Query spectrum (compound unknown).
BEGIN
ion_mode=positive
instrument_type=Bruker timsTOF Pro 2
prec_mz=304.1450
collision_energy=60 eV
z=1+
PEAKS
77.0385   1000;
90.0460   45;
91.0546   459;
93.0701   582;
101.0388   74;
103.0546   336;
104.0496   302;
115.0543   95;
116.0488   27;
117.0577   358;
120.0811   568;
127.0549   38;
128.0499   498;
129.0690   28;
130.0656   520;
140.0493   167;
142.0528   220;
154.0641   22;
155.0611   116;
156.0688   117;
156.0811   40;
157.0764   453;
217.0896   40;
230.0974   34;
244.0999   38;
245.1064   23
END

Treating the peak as [M+H-CH3OH]+ leaves a neutral of 304.1450 + 31.0189 = 335.1639 Da.
10 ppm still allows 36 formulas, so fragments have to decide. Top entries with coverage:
C20H21N3O2 +1.7 ppm, 99%
C17H22FN3O3 -1.7 ppm, 98%
C13H18FN9O +6.3 ppm, 99%
C17H25N3O2S -8.4 ppm, 97%
Candidate C20H21N3O2 preferred (+1.7 ppm, RDBE 12); candidates such as C13H18FN9O achieve the same coverage only with more heteroatom kinds.
Identify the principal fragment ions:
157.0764 C10H9N2+, loss of C9H9NO
130.0656 C9H8N+, loss of C10H10N2O
128.0499 C9H6N+, loss of C10H12N2O
120.0811 C8H10N+, loss of C11H8N2O
93.0701 C7H9+, loss of C12H9N3O
91.0546 C7H7+, loss of C12H11N3O; benzyl/tropylium
77.0385 C6H5+, loss of C13H13N3O; phenyl
Give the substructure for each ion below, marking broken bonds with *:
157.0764 *Cc1cnn(-c2ccccc2)c1
120.0811 *Cc1ccccc1CN*
77.0385 *c1ccccc1
The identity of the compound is COCc1ccccc1CNC(=O)Cc1cnn(-c2ccccc2)c1, formula C20H21N3O2.
